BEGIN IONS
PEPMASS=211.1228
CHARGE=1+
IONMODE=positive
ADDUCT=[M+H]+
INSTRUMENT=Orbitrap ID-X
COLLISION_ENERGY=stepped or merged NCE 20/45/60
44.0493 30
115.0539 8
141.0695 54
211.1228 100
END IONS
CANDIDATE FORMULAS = C14H14N2 (-0.8 ppm), C6H18N4O2S (+2.3 ppm)
FORMULA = C14H14N2
FRAGMENTS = 141.0695 C11H9+; 44.0493 C2H6N+
GROUPS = benzene ring
NAME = naphazoline
SMILES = c1ccc2c(CC3=NCCN3)cccc2c1
